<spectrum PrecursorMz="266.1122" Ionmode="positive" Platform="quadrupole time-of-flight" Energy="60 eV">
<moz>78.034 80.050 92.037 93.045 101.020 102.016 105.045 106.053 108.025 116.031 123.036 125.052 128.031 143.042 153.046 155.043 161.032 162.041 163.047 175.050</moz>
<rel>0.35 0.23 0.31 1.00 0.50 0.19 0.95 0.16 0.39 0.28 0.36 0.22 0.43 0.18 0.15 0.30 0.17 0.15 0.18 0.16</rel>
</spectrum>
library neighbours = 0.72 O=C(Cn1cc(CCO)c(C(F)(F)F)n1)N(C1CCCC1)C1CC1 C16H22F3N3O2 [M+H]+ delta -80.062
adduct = [M+H]+
formula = C10H14F3N3O2
fragments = 163.047 C6H6F3N2+, 161.032 C6H4F3N2+, 105.045 C6H5N2+, 93.045 C5H5N2+, 92.037 C5H4N2+
groups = amide, alcohol, pyrazole, trifluoromethyl
smiles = CCNC(=O)Cn1cc(CCO)c(C(F)(F)F)n1
